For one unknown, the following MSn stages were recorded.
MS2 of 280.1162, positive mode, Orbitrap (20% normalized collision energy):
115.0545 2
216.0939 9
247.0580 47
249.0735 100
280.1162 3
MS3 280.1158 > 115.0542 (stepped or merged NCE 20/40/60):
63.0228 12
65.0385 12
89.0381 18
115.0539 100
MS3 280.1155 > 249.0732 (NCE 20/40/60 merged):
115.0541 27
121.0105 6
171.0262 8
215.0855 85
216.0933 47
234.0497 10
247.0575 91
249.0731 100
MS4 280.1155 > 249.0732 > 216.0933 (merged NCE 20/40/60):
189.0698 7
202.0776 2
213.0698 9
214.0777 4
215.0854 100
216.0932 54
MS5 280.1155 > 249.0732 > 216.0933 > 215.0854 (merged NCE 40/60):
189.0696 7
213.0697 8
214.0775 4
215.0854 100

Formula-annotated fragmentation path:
C18H18NS+ -(CH5N)-> C17H13S+ -(HS)-> C17H12+ -(H)-> C17H11+
- which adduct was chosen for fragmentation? [M+H]+
- Formula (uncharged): C18H17NS
- Identify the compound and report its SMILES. CNCc1ccccc1Sc1cccc2ccccc12
- Proper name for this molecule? IFN alpha-IFNAR-IN-1
